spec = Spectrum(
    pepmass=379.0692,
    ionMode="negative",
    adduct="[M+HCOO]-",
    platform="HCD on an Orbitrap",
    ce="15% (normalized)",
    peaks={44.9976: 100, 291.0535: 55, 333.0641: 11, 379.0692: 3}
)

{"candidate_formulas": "C13H17F2N2O2PS (-1.9 ppm), C15H12F2N4OS (+3.0 ppm), C16H15ClN2O4 (-3.1 ppm), C13H18O8S (-3.7 ppm); 46 CHNOPSFCl formulas within 5 ppm", "formula": "C16H15ClN2O4", "fragments": "333.0641 C16H14ClN2O4-; 291.0535 C14H12ClN2O3-", "groups": "amide, lactam, benzene ring, furan, aryl chloride", "smiles": "O=C(NCCN1Cc2cc(Cl)ccc2OCC1=O)c1ccoc1"}
